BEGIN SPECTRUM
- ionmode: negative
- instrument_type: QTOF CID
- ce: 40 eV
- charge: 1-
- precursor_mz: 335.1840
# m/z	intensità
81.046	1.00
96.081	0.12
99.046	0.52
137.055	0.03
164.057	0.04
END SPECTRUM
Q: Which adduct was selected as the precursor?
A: [M-H]-
Q: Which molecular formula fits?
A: C15H24N6O3
Q: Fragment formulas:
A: 99.046 C5H7O2-, 96.081 C6H10N-, 81.046 C4H5N2-
Q: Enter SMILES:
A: CC1CN(C(=O)NCc2nnnn2C2CC2)CC2(CCCOC2)O1
